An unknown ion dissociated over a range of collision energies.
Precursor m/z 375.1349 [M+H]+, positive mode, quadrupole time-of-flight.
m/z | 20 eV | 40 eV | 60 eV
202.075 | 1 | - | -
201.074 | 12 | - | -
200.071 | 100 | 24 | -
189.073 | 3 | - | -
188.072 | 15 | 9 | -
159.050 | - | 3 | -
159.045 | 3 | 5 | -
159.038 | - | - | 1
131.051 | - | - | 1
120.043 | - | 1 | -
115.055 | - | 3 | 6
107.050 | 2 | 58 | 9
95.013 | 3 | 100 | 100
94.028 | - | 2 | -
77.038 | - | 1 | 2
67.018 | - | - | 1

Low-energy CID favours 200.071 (C12H10NO2+), whereas high-energy CID favours 95.013 (C5H3O2+).
Q: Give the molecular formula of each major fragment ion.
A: 200.071 C12H10NO2+, 188.072 C11H10NO2+, 107.050 C7H7O+, 95.013 C5H3O2+
Q: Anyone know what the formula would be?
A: C22H18N2O4
Q: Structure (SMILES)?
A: O=C(NCc1ccc(NC(=O)c2ccco2)cc1)C1=Cc2ccccc2OC1
